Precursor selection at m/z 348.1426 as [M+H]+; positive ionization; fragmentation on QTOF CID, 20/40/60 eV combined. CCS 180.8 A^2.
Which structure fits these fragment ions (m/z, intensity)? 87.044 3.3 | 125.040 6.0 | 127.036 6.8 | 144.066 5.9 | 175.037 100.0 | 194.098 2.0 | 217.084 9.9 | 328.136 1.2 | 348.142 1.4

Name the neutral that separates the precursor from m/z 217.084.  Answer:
C5H9NO3
Molecular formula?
C16H20F3NO4
Note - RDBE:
6
Proposed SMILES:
C1(C(=O)NCc2ccc(OC(C)C)cc2C(F)(F)F)COCCO1
